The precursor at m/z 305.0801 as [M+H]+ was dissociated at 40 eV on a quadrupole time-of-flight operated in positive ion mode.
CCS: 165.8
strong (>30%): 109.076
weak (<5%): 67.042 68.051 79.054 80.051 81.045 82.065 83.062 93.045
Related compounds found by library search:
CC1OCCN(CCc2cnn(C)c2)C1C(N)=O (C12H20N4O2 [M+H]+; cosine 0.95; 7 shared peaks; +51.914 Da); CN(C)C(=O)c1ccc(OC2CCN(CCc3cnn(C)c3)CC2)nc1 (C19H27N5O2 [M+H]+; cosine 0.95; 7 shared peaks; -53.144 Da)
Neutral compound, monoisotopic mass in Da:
304.0727
Candidate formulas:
C14H13ClN4O2 (+0.4 ppm), C13H18Cl2N2O2 (-5.6 ppm), C15H8N6O2 (+6.4 ppm), C8H18Cl2N4O4 (+7.6 ppm); 69 CHNOPSFCl formulas within 10 ppm
Based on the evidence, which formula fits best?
C14H13ClN4O2
Propose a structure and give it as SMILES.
Cn1nccc1CCn1c(-c2ccccc2Cl)noc1=O
